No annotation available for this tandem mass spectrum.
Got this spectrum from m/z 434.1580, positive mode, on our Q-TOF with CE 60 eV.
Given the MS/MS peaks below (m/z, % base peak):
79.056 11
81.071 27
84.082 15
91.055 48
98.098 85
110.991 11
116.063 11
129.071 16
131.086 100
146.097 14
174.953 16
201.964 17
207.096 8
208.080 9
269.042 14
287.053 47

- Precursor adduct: [M+H]+
- Assigned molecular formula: C21H27N3O3S2
- Structure, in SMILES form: C1(CNC(=O)c2sccc2S(=O)(=O)N2Cc3ccccc3CC2C)CCCCN1
